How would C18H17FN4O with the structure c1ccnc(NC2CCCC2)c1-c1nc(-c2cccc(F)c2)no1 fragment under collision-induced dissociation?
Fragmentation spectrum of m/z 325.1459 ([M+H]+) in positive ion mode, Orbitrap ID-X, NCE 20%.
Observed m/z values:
#m/z	rel_int	label
325.1444	100	C18H18FN4O+
189.1019	47
257.0829	37	C13H10FN4O+
120.0805	13
